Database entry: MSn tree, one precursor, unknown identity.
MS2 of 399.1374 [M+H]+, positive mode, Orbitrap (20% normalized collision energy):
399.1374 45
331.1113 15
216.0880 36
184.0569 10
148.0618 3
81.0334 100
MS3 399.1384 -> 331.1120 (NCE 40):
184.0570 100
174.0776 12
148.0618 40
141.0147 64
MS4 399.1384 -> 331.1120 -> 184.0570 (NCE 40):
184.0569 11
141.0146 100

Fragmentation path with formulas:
C19H17F2N6O2+ -(C4H4O)-> C15H13F2N6O+ -(C6H5N5)-> C9H8F2NO+
Formula: C19H16F2N6O2
Smiles: O=C(NCCn1ncc2c(NCc3ccco3)ncnc21)c1ccc(F)cc1F
